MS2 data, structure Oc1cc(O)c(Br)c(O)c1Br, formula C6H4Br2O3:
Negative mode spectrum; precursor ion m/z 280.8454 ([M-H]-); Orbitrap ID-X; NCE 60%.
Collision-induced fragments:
DOMINANT: [78.9182 [Br-]]
INTERMEDIATE: [49.0078	92.9975 [C5HO2-]]
MINOR: [65.0026	120.9924	172.9233]
